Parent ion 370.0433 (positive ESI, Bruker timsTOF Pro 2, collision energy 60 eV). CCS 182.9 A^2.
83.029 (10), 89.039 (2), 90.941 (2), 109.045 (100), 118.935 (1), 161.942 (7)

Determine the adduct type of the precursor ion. [M+H]+. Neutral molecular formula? C15H13ClFN3O3S. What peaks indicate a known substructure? 109.045 = fluorobenzyl. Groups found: amide, lactam, benzene ring, aryl fluoride, aryl chloride. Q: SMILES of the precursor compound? c1cc(F)ccc1CN1CCC(NC(=O)c2snc(O)c2Cl)C1=O.
